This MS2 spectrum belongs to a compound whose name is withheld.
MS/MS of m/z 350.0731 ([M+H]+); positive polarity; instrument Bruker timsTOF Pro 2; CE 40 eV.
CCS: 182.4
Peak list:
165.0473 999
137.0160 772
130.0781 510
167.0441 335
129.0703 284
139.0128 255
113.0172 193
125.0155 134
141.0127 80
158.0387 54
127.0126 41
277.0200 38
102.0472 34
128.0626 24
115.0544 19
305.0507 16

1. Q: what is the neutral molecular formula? C16H16ClN3O2S
2. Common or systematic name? N-[4-(carbamoylmethyl)-1,3-thiazol-2-yl]-1-(4-chlorophenyl)cyclobutane-1-carboxamide
3. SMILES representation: NC(=O)Cc1csc(NC(=O)C2(c3ccc(Cl)cc3)CCC2)n1
